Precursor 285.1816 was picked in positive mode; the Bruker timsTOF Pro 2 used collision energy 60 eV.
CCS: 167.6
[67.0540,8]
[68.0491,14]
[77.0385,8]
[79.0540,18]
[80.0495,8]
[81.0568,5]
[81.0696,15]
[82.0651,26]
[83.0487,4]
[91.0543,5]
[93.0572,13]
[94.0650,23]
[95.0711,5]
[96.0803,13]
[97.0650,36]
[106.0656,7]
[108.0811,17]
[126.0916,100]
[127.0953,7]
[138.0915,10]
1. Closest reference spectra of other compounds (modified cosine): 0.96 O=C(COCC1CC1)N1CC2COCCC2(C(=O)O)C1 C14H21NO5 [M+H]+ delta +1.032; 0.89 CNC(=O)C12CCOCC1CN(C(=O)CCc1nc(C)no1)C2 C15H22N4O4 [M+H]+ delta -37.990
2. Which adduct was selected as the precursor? [M+H]+
3. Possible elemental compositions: C11H25FN2O5 (-1.5 ppm), C14H24N2O4 (+2.5 ppm), C17H23F3 (-3.0 ppm); 13 CHNOPSFCl formulas within 10 ppm
4. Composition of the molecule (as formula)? C14H24N2O4
5. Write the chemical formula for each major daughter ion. 126.0916 C7H12NO+; 108.0811 C7H10N+; 97.0650 C6H9O+; 94.0650 C6H8N+; 82.0651 C5H8N+; 81.0696 C6H9+; 79.0540 C6H7+; 68.0491 C4H6N+
6. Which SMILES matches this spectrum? CNC(=O)C12CCOCC1CN(C(=O)COC(C)C)C2
